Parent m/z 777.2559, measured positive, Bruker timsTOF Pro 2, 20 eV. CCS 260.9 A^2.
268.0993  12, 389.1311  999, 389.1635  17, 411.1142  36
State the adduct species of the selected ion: [2M+H]+
Best-fit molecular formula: C20H18F2N2O4
